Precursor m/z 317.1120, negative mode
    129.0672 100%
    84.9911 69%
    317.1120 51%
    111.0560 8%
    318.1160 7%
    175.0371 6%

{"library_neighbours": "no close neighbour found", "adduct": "[M-H]-", "neutral_mass": "318.1191", "candidate_formulas": "C14H17F3N2O3 (+0.5 ppm), C15H21F2O3P (-1.1 ppm), C9H15FN8O4 (-2.4 ppm), C14H20F2N2O2S (-6.5 ppm), C20H15FN2O (+7.7 ppm); 56 CHNOPSFCl formulas within 10 ppm", "formula": "C14H17F3N2O3", "fragments": "175.0371 C8H6F3O-; 129.0672 C5H9N2O2-; 111.0560 C5H7N2O-; 84.9911 CF3O-", "smiles": "O=C(NCCc1ccc(OC(F)(F)F)cc1)C1CC(O)CN1", "instrument": "Bruker timsTOF Pro 2", "collision_energy": "20/40/60 eV combined", "ccs": "173.6"}
